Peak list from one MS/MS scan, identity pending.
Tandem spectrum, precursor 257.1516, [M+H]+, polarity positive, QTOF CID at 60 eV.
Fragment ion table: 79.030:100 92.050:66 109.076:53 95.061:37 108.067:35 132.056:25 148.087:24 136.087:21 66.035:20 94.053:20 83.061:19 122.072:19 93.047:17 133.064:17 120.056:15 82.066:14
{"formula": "C13H16N6", "smiles": "Cc1cc(N2CCN(c3cnccn3)CC2)ncn1", "name": "4-methyl-6-[4-(pyrazin-2-yl)piperazin-1-yl]pyrimidine"}
